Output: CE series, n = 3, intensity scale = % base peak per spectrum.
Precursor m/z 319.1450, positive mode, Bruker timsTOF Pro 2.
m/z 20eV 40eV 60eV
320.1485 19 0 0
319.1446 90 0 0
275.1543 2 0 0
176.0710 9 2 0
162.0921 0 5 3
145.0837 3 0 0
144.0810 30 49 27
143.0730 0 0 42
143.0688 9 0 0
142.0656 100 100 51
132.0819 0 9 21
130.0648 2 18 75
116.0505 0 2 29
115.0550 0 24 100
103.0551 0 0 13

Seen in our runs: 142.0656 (C10H8N+) tops the low-energy scan, 115.0550 (C9H7+) tops the high-energy scan.
Question: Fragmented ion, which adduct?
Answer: [M+H]+
Question: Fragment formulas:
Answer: 144.0810 C10H10N+, 143.0730 C10H9N+, 142.0656 C10H8N+, 132.0819 C9H10N+, 130.0648 C9H8N+, 116.0505 C8H6N+, 115.0550 C9H7+, 103.0551 C8H7+
Question: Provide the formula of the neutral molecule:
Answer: C20H18N2O2
Question: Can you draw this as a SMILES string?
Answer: O=C(O)C1Cc2ccccc2CN1Cc1cncc2ccccc12
